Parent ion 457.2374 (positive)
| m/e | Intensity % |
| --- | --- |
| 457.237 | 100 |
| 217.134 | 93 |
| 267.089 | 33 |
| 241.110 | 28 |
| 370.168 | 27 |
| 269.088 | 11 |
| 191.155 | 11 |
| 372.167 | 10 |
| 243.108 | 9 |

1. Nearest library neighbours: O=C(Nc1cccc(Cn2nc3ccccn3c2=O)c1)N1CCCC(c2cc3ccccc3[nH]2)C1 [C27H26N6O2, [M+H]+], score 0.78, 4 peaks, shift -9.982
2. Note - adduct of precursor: [M+H]+
3. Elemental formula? C25H33ClN4O2
4. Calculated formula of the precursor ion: C25H34ClN4O2+
5. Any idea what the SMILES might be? O=C(NCC(c1ccccc1Cl)N1CCOCC1)NC1CCN(Cc2ccccc2)CC1
6. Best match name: 3-(1-benzylpiperidin-4-yl)-1-[2-(2-chlorophenyl)-2-(morpholin-4-yl)ethyl]urea
7. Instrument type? Bruker timsTOF Pro 2
8. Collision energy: 20 eV
9. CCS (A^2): 209.2
